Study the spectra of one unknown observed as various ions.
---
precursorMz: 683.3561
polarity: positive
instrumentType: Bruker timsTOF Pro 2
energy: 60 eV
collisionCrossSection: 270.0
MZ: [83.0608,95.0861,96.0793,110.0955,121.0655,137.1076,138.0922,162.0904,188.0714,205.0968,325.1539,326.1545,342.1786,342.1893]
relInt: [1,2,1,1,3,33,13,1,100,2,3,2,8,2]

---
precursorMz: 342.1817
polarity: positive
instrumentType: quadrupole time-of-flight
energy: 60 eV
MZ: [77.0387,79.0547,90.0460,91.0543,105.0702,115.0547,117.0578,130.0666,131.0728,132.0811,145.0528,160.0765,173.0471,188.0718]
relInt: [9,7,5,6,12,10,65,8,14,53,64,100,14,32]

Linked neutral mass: 341.1744 from 683.3561 as [2M+H]+; 341.1744 from 342.1817 as [M+H]+
Determine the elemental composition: C19H23N3O3
Give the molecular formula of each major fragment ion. from the [2M+H]+ precursor, 325.1539 C19H21N2O3+; 188.0714 C11H10NO2+; 138.0922 C8H12NO+; 137.1076 C8H13N2+
Any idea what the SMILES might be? N1C(=O)C(C)(C)c2ccc(C(=O)NC3CCC(=O)NC3C3CC3)cc21
Identity: N-[(2S,3R)-2-cyclopropyl-6-oxopiperidin-3-yl]-3,3-dimethyl-2-oxo-2,3-dihydro-1H-indole-6-carboxamide
